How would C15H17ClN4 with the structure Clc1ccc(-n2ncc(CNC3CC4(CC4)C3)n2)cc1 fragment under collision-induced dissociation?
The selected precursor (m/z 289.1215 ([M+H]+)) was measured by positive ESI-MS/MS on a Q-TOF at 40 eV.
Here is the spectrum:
101.040 24
102.047 50
111.000 3 C6H4Cl+
125.004 7
129.045 3 C8H5N2+
137.016 100
165.022 8
192.033 66 C9H7ClN3+
